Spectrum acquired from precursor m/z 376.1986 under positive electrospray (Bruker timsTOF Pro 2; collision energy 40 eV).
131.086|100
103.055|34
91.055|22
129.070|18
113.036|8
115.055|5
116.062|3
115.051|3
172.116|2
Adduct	[M+H]+
Neutral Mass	375.1907
Formula	C18H25N5O4
Smiles	O=C(CN(CC(=O)NC(=O)NC)CC1(c2ccccc2)CC1)NC(=O)NC
